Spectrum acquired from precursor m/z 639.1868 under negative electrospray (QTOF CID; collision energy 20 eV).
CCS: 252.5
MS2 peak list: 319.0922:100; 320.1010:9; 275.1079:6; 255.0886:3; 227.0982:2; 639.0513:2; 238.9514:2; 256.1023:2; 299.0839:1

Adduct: [2M-H]-
Formula: C16H14F2N2O3
Smiles: CC(C)c1nc(C=Cc2c(F)ccc(O)c2F)ncc1C(=O)O
Name: 2-[2-(2,6-difluoro-3-hydroxyphenyl)ethenyl]-4-(propan-2-yl)pyrimidine-5-carboxylic acid
